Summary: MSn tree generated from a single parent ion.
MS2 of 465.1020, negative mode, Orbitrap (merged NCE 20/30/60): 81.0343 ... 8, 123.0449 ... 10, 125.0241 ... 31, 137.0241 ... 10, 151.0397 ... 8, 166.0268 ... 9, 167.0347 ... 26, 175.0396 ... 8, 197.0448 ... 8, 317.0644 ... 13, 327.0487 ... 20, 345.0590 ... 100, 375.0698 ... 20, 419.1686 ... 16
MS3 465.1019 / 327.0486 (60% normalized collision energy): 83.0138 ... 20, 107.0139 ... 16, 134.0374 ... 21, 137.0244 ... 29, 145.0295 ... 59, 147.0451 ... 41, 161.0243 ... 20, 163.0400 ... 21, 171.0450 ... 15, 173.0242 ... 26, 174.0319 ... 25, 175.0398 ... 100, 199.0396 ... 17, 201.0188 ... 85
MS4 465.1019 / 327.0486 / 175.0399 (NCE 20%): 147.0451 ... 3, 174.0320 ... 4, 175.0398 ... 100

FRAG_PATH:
C21H21O12-, minus C4H10O5 gives C17H11O7-, minus C7H4O4 gives C10H7O3-
Ionization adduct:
[M-H]-
So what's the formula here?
C21H22O12
Write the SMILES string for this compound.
c1(O)ccc(C2Oc3cc(O)c(C4OC(CO)C(O)C(O)C4O)c(O)c3C(=O)C2O)cc1O
Annotated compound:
Ulmoside A
